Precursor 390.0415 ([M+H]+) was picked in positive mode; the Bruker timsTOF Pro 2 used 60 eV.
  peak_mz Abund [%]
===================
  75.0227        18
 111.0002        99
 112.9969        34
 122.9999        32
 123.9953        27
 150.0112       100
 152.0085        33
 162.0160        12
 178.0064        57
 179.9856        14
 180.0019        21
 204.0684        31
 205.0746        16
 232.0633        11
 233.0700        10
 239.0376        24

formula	C18H13Cl2N3O3
smiles	CNC(=O)c1ccc(Cl)c(NC(=O)c2cc(-c3cccc(Cl)c3)no2)c1
